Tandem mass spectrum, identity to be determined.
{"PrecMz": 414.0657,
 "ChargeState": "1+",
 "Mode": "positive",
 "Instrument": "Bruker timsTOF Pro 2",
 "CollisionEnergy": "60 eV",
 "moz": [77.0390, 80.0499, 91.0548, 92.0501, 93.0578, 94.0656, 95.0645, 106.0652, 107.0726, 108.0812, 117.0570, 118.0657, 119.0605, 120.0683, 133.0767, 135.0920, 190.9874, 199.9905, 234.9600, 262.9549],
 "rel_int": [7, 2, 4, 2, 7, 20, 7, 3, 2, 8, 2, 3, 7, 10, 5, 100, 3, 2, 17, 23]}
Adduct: [M+H]+
Neutral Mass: 413.0576
Diagnostic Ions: 77.0390 = phenyl
Formula: C18H15ClF3N3OS
Smiles: Cn1ncc2c1CCCC2NC(=O)c1sc2cc(C(F)(F)F)ccc2c1Cl
